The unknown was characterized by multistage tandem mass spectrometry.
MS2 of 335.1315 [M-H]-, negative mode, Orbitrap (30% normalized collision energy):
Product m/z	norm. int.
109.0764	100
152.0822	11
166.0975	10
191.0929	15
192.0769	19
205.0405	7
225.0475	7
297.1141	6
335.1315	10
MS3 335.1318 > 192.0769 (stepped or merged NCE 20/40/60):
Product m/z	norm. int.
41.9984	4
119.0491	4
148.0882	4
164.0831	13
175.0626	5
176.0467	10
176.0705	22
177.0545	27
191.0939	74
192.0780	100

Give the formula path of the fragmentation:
C16H17F2N4O2- -(C7H7F2N)-> C9H10N3O2-
formula	C16H18F2N4O2
smiles	CCc1nc(N)n(CC(=O)NCc2ccc(F)cc2F)c(=O)c1C
